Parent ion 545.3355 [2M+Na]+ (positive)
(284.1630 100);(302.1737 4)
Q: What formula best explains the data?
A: C16H23NO2
Q: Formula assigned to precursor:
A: C32H46N2NaO4+
Q: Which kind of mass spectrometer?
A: Bruker timsTOF Pro 2
Q: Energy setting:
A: 40 eV
Q: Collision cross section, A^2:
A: 259.3
